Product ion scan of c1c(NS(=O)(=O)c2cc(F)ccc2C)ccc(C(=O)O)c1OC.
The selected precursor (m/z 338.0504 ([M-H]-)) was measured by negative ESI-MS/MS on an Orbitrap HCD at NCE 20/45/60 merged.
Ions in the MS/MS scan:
m/z, Height, label
338.0504, 1.00, C15H13FNO5S-
294.0600, 0.08, C14H13FNO3S-
230.0979, 0.02, 
215.0744, 0.03, 
188.0636, 0.13, 
154.9965, 0.02, 
122.0606, 0.06, C7H8NO-
107.0370, 0.03, C6H5NO-
